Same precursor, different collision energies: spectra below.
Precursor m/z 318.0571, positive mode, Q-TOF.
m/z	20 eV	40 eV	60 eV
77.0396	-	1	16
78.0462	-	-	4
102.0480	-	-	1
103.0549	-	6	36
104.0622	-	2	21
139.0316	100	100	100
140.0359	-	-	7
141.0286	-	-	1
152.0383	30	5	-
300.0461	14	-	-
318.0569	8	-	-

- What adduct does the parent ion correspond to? [M+H]+
- Write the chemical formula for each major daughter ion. 300.0461 C13H15ClNO3S+; 152.0383 C4H10NO3S+; 139.0316 C8H8Cl+; 104.0622 C8H8+; 103.0549 C8H7+; 77.0396 C6H5+
- What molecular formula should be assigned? C13H16ClNO4S
- Propose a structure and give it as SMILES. Cc1ccc(CC(=O)NC2CS(=O)(=O)CC2O)c(Cl)c1
- Library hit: 2-(2-chloro-4-methylphenyl)-N-[(3S,4S)-4-hydroxy-1,1-dioxo-1lambda6-thiolan-3-yl]acetamide
